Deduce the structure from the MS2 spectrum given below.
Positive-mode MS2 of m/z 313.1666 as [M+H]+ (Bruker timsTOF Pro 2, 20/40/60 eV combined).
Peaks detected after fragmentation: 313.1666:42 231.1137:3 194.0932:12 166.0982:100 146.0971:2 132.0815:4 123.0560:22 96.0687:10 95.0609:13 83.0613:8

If [M+H]+ is correct, the neutral compound is 313.1666 - 1.0073 = 312.1593 Da.
Within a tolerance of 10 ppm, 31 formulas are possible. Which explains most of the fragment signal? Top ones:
C14H21FN4O3 -1.4 ppm, 98%
C17H20N4O2 +2.2 ppm, 100%
C12H21ClN8 +5.0 ppm, 100%
C10H17FN10O +7.2 ppm, 92%
C14H24N4O2S -8.6 ppm, 98%
On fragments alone C17H20N4O2 and C12H21ClN8 are a draw. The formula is C17H20N4O2 (+2.2 ppm, RDBE 10).
Proposed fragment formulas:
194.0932 C9H12N3O2+, loss of C8H9N
166.0982 C8H12N3O+, loss of C9H9NO
132.0815 C9H10N+, loss of C8H11N3O2
123.0560 C6H7N2O+, loss of C11H14N2O
96.0687 C5H8N2+, loss of C12H13N2O2
95.0609 C5H7N2+, loss of C12H14N2O2
83.0613 C4H7N2+, loss of C13H14N2O2
Fragment-to-structure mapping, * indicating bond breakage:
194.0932 *C(=O)C(C)NC(=O)Cn1ccnc1C
166.0982 *C(C)NC(=O)Cn1ccnc1C
123.0560 *C(=O)Cn1ccnc1C
96.0687 *Cn1ccnc1C
Structure: Cc1nccn1CC(=O)NC(C)C(=O)N1CCc2ccccc21 (C17H20N4O2).
